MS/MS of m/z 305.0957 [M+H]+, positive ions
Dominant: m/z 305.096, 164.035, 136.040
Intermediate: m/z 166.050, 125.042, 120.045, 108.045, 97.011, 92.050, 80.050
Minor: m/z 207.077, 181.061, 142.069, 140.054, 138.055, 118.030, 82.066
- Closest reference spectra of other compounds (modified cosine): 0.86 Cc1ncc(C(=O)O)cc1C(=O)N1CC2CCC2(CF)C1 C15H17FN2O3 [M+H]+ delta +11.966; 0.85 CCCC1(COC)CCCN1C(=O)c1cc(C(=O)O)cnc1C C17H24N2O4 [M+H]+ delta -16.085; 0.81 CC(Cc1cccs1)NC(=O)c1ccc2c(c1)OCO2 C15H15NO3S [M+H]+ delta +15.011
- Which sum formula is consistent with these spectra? C15H16N2O3S
- Report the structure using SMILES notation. Cc1ncc(C(=O)O)cc1C(=O)NC(C)Cc1ccsc1
- Instrument: Bruker timsTOF Pro 2
- Energy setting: stepped 20/40/60 eV
- Collision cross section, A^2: 171.3
